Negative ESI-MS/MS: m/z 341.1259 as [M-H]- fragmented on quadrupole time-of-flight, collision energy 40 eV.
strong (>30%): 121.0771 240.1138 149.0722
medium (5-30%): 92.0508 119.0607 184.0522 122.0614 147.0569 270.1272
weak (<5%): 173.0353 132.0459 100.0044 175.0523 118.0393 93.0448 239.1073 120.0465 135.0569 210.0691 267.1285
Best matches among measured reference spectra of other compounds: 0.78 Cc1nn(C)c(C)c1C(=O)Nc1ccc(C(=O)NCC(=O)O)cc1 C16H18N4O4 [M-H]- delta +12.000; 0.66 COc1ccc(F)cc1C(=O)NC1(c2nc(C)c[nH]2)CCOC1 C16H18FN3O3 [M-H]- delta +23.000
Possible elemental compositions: C9H20ClFN8O3 (+0.2 ppm), C17H18N4O4 (+1.1 ppm), C10H23N4O7P (+8.0 ppm); 66 CHNOPSFCl formulas within 10 ppm
Provide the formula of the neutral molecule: C17H18N4O4
What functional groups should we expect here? carboxylic acid; amide; benzene ring; pyrazole
Compound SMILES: c1cc(C(=O)NCC(=O)O)ccc1NC(=O)c1cnn2c1CCCC2
